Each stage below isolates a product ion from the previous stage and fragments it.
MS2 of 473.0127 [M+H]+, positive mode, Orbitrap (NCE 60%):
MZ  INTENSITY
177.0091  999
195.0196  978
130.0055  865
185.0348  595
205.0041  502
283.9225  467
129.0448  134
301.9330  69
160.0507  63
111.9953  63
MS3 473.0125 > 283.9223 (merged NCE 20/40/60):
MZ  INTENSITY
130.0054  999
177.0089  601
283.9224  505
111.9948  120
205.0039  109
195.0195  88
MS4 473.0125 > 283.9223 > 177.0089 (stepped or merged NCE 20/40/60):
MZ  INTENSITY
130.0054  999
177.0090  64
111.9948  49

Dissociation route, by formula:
C19H15BrClN6O2+ -(C10H11N3O)-> C9H4BrClN3O+ -(CBrO)-> C8H4ClN3+
Question: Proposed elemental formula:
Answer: C19H14BrClN6O2
Question: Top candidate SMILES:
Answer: n1cccc(Cl)c1-n1nc(Br)cc1C(=O)Nc1c(C)cc(C#N)cc1C(=O)NC
Question: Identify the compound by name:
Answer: Cyantraniliprole
